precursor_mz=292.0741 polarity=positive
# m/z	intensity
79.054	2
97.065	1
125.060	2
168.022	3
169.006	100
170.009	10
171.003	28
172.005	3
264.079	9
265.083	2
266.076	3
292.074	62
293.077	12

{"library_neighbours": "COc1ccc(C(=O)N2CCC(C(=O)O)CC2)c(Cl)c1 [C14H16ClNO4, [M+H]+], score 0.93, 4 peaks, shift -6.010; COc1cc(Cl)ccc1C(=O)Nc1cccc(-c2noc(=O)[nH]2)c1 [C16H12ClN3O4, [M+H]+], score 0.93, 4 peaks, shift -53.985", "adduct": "[M+H-NH3]+", "neutral_mass": "308.0928", "formula": "C15H17ClN2O3", "fragments": "264.079 C14H15ClNO2+; 169.006 C8H6ClO2+", "smiles": "COc1cc(Cl)ccc1C(=O)N1C2CCC1(C(N)=O)CC2", "instrument": "Bruker timsTOF Pro 2", "collision_energy": "20 eV", "ccs": "162.2"}
